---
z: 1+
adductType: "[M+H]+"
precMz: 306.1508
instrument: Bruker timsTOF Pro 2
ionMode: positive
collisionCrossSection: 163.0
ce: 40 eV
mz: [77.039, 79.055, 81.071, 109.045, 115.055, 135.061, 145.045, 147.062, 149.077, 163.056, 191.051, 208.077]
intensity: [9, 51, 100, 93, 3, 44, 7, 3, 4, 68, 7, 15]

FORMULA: C17H20FNO3
SMILES: O=C1CC(Cc2ccc(F)cc2)C(=O)N1CCC1CCCO1
